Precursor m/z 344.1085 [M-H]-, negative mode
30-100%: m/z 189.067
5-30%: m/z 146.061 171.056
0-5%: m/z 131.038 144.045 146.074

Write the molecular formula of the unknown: C17H19N3O3S
Precursor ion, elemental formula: C17H18N3O3S-
What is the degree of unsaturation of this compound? 10
Predicted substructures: amide, pyridine, thiophene
Predicted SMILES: CC(C(=O)NC1CCCc2[nH]c(=O)c(C(N)=O)cc21)c1cccs1
Which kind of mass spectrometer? Bruker timsTOF Pro 2
Which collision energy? 40 eV
Collision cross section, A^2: 184.9
